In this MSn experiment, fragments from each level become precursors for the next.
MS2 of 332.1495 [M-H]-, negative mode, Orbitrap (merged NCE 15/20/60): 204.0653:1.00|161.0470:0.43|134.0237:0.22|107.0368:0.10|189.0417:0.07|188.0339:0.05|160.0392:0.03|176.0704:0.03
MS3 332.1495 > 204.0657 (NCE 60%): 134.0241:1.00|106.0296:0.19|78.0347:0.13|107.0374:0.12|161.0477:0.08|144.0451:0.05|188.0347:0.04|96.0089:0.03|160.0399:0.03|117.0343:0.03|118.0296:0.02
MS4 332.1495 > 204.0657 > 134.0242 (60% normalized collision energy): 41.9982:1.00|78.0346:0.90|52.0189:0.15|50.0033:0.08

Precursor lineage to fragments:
C18H22NO5- -(C7H12O2)-> C11H10NO3- -(C4H6O)-> C7H4NO2-
{"formula": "C18H23NO5", "class": "Anilides", "smiles": "COc1ccc(NC(=O)C2CC(=O)OC23CCOC(C)(C)C3)cc1"}
